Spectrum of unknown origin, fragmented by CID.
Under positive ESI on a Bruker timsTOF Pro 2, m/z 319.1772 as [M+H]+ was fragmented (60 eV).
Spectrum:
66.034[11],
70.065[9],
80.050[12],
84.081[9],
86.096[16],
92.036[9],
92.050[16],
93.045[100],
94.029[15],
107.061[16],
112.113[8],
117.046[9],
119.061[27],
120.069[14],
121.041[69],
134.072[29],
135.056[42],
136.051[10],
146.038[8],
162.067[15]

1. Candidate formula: C16H22N4O3
2. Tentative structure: C(C)C1CN(C(=O)Nc2cn(C)nc2-c2ccco2)CCCO1
